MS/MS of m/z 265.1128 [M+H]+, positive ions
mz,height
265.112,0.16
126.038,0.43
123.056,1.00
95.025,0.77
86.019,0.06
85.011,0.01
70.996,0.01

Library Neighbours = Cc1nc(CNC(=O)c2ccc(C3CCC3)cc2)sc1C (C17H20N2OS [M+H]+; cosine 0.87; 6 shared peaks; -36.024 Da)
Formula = C12H16N4OS
Precursor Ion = C12H17N4OS+
Fragments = 126.038 C6H8NS+; 123.056 C6H7N2O+; 95.025 C4H3N2O+
Smiles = CCn1cc(C(=O)NCc2nc(C)c(C)s2)cn1
Name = N-[(4,5-dimethyl-1,3-thiazol-2-yl)methyl]-1-ethyl-1H-pyrazole-4-carboxamide
Instrument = Bruker timsTOF Pro 2
Collision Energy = 20/40/60 eV combined
